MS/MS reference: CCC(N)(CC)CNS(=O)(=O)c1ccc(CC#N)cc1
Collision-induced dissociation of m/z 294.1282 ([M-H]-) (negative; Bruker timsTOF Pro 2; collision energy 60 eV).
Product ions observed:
180.014/26 (C8H6NO2S-);131.038/119;116.050/999 (C8H6N-);115.043/496 (C8H5N-)
CCS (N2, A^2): 174.1
